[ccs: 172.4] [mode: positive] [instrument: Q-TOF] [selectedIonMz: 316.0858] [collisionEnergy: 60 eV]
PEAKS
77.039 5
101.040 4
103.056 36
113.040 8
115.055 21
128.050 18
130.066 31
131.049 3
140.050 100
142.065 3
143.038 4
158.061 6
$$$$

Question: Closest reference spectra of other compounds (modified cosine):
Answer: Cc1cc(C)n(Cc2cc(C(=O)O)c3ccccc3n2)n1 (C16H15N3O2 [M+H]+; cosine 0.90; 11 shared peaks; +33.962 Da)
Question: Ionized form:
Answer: [M+H]+
Question: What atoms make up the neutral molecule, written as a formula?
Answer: C16H14ClN3O2
Question: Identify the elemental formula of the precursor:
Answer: C16H15ClN3O2+
Question: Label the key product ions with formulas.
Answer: 158.061 C10H8NO+, 140.050 C10H6N+, 130.066 C9H8N+, 128.050 C9H6N+, 113.040 C9H5+
Question: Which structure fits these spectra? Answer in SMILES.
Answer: Cc1nn(Cc2cc(C(=O)O)c3ccccc3n2)c(C)c1Cl
Question: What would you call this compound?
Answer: 2-[(4-chloro-3,5-dimethyl-1H-pyrazol-1-yl)methyl]quinoline-4-carboxylic acid
